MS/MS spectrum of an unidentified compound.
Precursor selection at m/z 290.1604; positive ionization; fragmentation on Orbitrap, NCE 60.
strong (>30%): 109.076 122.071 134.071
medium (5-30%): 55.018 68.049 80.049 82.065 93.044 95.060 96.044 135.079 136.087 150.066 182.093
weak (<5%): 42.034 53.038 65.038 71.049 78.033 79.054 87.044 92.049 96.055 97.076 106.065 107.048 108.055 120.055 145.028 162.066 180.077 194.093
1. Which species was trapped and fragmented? [M+H]+
2. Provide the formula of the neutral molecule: C14H19N5O2
3. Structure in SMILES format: COC(=O)C1CCc2nnc(Cn3nc(C)cc3C)n2C1
